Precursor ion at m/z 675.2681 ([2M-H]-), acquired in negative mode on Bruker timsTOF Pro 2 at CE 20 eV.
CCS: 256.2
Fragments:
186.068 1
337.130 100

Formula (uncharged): C18H18N4O3. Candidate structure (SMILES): c1c(NC(C)=O)cccc1OCCNC(=O)c1ccc2[nH]cnc2c1. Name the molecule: N-[2-(3-acetamidophenoxy)ethyl]-1H-1,3-benzodiazole-5-carboxamide.
